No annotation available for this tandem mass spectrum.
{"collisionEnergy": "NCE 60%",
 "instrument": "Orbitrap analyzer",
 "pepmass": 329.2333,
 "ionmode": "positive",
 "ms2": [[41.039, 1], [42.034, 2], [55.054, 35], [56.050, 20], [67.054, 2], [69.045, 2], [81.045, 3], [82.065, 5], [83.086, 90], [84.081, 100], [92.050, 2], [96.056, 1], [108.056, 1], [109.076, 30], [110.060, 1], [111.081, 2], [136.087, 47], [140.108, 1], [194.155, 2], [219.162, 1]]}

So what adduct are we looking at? [M+H]+
Neutral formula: C19H28N4O
Can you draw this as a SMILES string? O=C(C1CCCCC1)N1CCC(N(c2ccncn2)C2CC2)CC1
